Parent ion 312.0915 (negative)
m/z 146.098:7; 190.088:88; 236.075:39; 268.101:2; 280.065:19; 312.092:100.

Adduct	[M-H]-
Formula	C14H19NO5S
Precursor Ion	C14H18NO5S-
Fragments	280.065 C13H14NO4S-, 236.075 C12H14NO2S-, 190.088 C11H12NO2-, 146.098 C10H12N-
Neutral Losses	CH4O (methanol) to 280.065
Smiles	COCCS(=O)(=O)Nc1cc2c(cc1C(=O)O)CCCC2
Instrument	Bruker timsTOF Pro 2
Collision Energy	20 eV
Ccs	171.7
